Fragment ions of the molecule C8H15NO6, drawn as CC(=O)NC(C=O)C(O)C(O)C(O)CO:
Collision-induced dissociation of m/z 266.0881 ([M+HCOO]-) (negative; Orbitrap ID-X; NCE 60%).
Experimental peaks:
59.0133 999 C2H3O2-
100.0398 259 C4H6NO2-
44.9977 191
71.0132 86 C3H3O2-
41.9980 46 CNO-
58.0293 43 C2H4NO-
55.0184 38 C3H3O-
82.0292 23 C4H4NO-
